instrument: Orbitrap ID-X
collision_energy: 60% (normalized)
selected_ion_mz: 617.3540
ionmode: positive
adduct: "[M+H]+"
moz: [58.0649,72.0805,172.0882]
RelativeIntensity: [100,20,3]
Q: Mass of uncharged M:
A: 616.3472
Q: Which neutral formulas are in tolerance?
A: C33H47ClF2N6O (-0.1 ppm), C32H48N4O8 (-0.8 ppm), C33H52ClF3N2OS (+4.3 ppm); 181 CHNOPSFCl formulas within 5 ppm
Q: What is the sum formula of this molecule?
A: C32H48N4O8
Q: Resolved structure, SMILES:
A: COC1C=CC=C(C)C(=O)NC2=CC(=O)C(NCCN(C)C)=C(CC(C)CC(OC)C(O)C(C)C=C(C)C1OC(N)=O)C2=O
Q: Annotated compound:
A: alvespimycin
Q: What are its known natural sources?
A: Trichosanthes kirilowii, Cullen corylifolium
